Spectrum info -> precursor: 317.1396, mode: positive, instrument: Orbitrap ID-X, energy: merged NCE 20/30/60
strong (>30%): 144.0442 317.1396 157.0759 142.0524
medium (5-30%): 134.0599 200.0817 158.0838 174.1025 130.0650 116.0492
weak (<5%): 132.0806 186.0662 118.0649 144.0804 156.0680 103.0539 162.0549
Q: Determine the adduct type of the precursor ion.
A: [M+H]+
Q: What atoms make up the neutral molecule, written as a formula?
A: C19H16N4O
Q: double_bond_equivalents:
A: 14
Q: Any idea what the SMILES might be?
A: Cn1cc(C=NNC(=O)c2cccc3cc[nH]c23)c2ccccc21
